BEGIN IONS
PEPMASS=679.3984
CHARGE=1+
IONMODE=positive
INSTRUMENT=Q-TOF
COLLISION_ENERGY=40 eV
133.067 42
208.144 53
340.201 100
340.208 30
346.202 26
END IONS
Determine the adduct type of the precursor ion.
[2M+H]+
What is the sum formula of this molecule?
C20H25N3O2
Please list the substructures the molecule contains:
alcohol, urea, benzene ring, pyridine
What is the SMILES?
CC(C)C(CNC(=O)NC1c2ccccc2CC1O)c1cccnc1
Known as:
3-[(1R,2S)-2-hydroxy-2,3-dihydro-1H-inden-1-yl]-1-[3-methyl-2-(pyridin-3-yl)butyl]urea
